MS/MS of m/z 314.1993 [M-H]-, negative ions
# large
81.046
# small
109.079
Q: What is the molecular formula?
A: C17H25N5O
Q: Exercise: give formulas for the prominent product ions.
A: 81.046 C4H5N2-
Q: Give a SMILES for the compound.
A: CCCc1cc(C(=O)N2CCCCC2Cn2cc(C)cn2)[nH]n1
Q: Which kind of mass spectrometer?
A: Bruker timsTOF Pro 2
Q: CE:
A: 60 eV
Q: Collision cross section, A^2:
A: 182.6
